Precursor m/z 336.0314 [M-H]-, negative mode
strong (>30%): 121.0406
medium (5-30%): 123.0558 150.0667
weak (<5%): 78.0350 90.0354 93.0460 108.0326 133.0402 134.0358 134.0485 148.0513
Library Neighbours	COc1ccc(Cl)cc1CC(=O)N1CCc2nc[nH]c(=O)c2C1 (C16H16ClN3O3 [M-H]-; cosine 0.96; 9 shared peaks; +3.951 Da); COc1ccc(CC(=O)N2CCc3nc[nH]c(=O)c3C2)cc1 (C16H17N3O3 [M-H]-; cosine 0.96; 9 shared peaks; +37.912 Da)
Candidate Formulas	C15H13Cl2N3O2 (+0.6 ppm), C11H13F6NS2 (-2.0 ppm), C22H8FNS (+7.5 ppm), C8H11F4N3O5S (+9.3 ppm); 103 CHNOPSFCl formulas within 10 ppm
Formula	C15H13Cl2N3O2
Fragments	150.0667 C7H8N3O-; 148.0513 C7H6N3O-; 133.0402 C7H5N2O-; 123.0558 C6H7N2O-; 121.0406 C6H5N2O-; 93.0460 C5H5N2-
Groups	amide, benzene ring, pyrimidine, aryl chloride
Smiles	O=C(Cc1cccc(Cl)c1Cl)N1CCc2nc[nH]c(=O)c2C1
Instrument	Bruker timsTOF Pro 2
Collision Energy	60 eV
Ccs	175.0
